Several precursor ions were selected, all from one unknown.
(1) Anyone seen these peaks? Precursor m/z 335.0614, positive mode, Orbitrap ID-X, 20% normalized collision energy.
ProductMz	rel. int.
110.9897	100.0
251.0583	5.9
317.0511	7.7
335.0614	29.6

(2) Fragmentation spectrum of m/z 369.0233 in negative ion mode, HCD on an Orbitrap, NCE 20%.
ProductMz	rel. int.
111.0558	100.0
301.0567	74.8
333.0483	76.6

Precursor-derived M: 334.0541 from 335.0614 as [M+H]+; 334.0539 from 369.0233 as [M+Cl]-.
Formula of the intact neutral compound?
C16H15ClN2O2S
Which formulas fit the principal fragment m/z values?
from the [M+H]+ precursor, 317.0511 C16H14ClN2OS+; 251.0583 C12H12ClN2O2+; 110.9897 C5H3OS+
Assigned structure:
O=C(NCC1CC(=O)N(c2ccc(Cl)cc2)C1)c1cccs1
